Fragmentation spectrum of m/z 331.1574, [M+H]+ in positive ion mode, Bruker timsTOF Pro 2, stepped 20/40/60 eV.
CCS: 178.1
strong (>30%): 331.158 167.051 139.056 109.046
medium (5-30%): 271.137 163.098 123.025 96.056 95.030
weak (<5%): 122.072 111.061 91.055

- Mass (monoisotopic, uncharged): 330.1492
- Chemical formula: C17H19FN4O2
- Are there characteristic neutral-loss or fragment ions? 109.046 = fluorobenzyl; 91.055 = benzyl/tropylium
- Canonical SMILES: COC(=O)C(c1ccc(F)cc1)N1CCN(c2cnccn2)CC1
